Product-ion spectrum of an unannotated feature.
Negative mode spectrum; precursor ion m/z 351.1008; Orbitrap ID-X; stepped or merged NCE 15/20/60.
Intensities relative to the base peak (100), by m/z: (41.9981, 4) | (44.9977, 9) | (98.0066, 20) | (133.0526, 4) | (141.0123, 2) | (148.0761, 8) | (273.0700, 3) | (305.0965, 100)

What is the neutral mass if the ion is [M+HCOO]-? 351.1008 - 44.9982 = 306.1026 Da.
A 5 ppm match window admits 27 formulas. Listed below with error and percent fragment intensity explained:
C9H19N6O2PS -0.6 ppm, 33%
C15H18N2O3S -4.0 ppm, 100%
C9H17F3N2O6 -4.2 ppm, 77%
C13H12F2N6O -4.8 ppm, 85%
C7H20ClFN6O2S -4.9 ppm, 85%
Final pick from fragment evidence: C15H18N2O3S, at -4.0 ppm, RDBE 8.
Given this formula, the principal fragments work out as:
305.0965 C15H17N2O3S-, loss of formic acid from the adduct (CH2O2)
148.0761 C9H10NO-, loss of C7H9NO4S
98.0066 C4H4NS-, loss of C12H15NO5
41.9981 CNO-, loss of C15H19NO4S; cyanate
The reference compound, COc1cccc(C(CNC(=O)Nc2cccs2)OC)c1, has the formula C15H18N2O3S.
